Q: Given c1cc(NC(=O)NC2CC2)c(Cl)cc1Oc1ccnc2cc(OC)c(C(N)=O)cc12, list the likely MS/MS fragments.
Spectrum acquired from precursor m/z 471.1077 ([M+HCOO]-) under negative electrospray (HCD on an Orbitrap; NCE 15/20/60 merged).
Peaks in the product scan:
> 41.998 -> 110 CNO-
> 342.063 -> 1000
> 425.100 -> 316 C21H18ClN4O4-
